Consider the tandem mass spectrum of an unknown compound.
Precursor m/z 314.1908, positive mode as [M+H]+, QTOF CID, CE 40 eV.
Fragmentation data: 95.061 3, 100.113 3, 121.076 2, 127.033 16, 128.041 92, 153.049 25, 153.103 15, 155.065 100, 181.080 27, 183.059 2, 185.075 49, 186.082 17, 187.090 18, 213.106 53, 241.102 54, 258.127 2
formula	C15H27N3O2S
smiles	COCCn1c(SC(C)C(=O)NC(C)(C)C)nc(C)c1C
